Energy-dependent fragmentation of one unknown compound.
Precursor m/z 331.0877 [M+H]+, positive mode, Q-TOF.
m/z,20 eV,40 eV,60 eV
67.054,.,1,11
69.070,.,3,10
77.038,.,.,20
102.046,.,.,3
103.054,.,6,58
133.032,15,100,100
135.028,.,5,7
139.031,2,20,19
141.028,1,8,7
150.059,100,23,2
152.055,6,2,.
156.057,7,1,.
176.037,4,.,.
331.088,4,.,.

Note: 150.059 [C5H12NO2S+] is the top peak at low CE, replaced by 133.032 [C5H9O2S+] once the energy is high.
Main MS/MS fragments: 150.059 C5H12NO2S+; 139.031 C8H8Cl+; 133.032 C5H9O2S+; 103.054 C8H7+; 77.038 C6H5+; 67.054 C5H7+
Anyone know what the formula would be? C14H19ClN2O3S
Q: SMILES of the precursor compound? O=C(NCCc1cccc(Cl)c1)NCC1CCS(=O)(=O)C1
Can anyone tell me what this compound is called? 1-[2-(3-chlorophenyl)ethyl]-3-[(1,1-dioxo-1lambda6-thiolan-3-yl)methyl]urea
